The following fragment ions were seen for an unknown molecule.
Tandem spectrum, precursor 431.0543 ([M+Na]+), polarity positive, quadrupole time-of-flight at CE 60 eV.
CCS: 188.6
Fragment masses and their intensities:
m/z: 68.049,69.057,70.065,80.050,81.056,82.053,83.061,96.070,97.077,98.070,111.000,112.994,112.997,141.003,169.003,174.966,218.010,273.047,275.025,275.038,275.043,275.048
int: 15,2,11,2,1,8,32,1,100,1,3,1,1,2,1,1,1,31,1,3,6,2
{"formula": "C17H17ClN4O4S", "groups": "tertiary amine; sulfonamide; benzene ring; piperazine; furan; aryl chloride", "smiles": "O=S(=O)(c1ccccc1Cl)N1CCN(Cc2nc(-c3ccco3)no2)CC1"}
